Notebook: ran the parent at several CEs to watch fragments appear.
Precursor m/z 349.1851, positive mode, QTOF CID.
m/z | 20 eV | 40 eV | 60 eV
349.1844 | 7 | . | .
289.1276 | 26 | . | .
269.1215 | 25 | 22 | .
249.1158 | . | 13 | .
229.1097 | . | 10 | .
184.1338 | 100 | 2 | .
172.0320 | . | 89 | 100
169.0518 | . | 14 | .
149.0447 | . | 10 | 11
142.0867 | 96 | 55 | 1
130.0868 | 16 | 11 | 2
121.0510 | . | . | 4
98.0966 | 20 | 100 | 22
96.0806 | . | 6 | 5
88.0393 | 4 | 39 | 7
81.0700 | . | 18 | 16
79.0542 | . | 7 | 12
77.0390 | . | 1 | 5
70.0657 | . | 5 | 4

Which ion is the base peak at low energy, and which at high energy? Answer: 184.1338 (C10H18NO2+) and 172.0320 (C6H4F2N3O+), respectively.
Question: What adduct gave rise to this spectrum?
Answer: [M+H]+
Question: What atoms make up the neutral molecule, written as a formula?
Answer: C15H23F3N4O2
Question: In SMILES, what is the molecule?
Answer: CCCOC1CCCN(C(=O)Nc2cn(C)nc2C(F)(F)F)CC1
Question: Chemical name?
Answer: N-[1-methyl-3-(trifluoromethyl)-1H-pyrazol-4-yl]-4-propoxyazepane-1-carboxamide
